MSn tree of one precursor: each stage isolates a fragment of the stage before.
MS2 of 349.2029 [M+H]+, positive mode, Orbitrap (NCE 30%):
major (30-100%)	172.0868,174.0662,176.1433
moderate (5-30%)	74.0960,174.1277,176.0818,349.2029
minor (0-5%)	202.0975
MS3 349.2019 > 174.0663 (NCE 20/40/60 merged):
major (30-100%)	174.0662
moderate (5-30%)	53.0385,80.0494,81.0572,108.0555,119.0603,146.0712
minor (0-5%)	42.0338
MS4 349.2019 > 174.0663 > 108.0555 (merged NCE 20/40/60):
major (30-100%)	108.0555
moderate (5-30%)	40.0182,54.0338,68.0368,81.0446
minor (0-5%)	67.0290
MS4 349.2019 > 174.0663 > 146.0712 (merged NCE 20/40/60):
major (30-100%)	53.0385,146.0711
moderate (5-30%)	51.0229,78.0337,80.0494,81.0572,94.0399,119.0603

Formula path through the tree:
C21H25N4O+ -(C12H17N)-> C9H8N3O+ -(CO)-> C8H8N3+
Identify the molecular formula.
C21H24N4O
Putative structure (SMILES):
Cc1nc2ccnn2c(C)c1C(=O)N1CCCC(c2ccccc2)CC1
